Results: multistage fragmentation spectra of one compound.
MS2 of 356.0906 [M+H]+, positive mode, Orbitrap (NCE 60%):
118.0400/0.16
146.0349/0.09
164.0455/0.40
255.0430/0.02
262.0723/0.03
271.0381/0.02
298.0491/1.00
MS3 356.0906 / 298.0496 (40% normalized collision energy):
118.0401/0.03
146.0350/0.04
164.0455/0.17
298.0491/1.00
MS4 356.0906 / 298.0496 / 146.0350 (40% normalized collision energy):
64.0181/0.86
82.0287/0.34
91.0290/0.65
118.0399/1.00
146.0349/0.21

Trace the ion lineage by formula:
C17H15ClN5O2+, minus C3H6O gives C14H9ClN5O+
1. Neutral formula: C17H14ClN5O2
2. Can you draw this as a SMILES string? O=c1c2cnc3nc(-c4ccc(Cl)cc4)nn3c2ccn1CCCO
